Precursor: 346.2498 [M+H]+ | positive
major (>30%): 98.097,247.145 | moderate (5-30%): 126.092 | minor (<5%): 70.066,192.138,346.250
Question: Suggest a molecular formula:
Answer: C20H31N3O2
Question: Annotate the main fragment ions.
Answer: 247.145 C14H19N2O2+, 126.092 C7H12NO+, 98.097 C6H12N+
Question: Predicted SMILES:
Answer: CC1CCCCN1C(=O)NCc1ccc(OC2CCN(C)CC2)cc1
Question: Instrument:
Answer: Bruker timsTOF Pro 2
Question: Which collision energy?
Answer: 40 eV
Question: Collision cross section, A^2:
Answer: 202.5
